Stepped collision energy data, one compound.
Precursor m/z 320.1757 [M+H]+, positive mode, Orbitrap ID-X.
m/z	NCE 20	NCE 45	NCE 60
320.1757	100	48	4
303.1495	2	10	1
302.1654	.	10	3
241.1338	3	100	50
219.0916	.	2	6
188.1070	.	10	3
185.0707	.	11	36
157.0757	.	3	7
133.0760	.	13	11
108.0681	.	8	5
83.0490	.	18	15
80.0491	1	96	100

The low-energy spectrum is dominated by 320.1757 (C20H22N3O+), the high-energy spectrum by 80.0491 (C5H6N+).
Question: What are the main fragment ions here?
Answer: 302.1654 C20H20N3+; 241.1338 C15H17N2O+; 185.0707 C11H9N2O+; 133.0760 C8H9N2+; 83.0490 C5H7O+; 80.0491 C5H6N+
Question: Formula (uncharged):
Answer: C20H21N3O
Question: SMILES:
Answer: CC1(C)CC(=O)C2=C(C1)Nc1ccccc1NC2c1ccccn1
